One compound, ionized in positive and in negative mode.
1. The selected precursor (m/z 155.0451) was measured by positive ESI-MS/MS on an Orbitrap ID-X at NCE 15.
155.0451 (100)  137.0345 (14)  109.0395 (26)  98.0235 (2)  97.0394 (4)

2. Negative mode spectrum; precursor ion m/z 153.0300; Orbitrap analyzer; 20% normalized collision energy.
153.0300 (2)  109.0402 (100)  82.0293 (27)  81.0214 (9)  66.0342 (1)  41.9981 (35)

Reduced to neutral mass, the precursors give 154.0378 from 155.0451 as [M+H]+; 154.0373 from 153.0300 as [M-H]-.
Identify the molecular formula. C6H6N2O3. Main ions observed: from the [M-H]- precursor, 109.0402 C5H5N2O-; 41.9981 CNO-. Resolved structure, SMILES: O=C(O)Cn1cccnc1=O.
